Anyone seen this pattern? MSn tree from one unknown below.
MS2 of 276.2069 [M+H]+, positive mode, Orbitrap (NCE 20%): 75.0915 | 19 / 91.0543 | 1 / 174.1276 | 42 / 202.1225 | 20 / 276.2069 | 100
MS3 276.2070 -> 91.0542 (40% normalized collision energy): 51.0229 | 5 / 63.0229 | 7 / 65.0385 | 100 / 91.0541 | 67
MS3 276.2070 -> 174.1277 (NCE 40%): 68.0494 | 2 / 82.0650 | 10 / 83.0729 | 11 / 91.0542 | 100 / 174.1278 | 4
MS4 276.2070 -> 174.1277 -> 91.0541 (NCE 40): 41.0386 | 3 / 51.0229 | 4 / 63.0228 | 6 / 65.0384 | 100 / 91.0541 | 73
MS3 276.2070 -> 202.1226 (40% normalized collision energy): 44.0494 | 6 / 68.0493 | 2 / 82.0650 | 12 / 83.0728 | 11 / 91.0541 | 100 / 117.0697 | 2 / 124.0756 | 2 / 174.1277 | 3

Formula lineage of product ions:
C16H26N3O+ -(C9H19N3O)-> C7H7+
C16H26N3O+ -(C4H10N2O)-> C12H16N+ -(C5H9N)-> C7H7+
C16H26N3O+ -(C3H10N2)-> C13H16NO+
- What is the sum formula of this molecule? C16H25N3O
- Write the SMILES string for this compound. CN(C)N(C)C(=O)C1(Cc2ccccc2)CCCNC1
